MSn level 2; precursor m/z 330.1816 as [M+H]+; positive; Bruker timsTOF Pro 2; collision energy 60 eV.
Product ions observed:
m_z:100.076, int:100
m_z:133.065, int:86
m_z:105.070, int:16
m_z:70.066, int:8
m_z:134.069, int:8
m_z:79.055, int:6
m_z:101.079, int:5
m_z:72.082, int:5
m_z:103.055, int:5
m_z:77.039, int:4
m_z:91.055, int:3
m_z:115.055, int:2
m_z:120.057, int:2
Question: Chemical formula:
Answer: C18H23N3O3
Question: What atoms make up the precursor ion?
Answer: C18H24N3O3+
Question: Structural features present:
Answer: tertiary amine, benzene ring, morpholine
Question: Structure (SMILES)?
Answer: Cc1noc(C2COCCN2CCCc2ccc3c(c2)CCO3)n1
